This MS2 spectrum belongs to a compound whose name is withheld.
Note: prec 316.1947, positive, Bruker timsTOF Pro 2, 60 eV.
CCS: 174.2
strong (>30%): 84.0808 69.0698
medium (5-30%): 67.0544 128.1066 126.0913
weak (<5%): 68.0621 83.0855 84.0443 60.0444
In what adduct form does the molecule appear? [M+H]+
Assigned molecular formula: C16H29NO3S
Contained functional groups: amide
Identify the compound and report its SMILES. CC(C)(C)S(=O)(=O)CC(=O)N(C1CCCC1)C1CCCC1
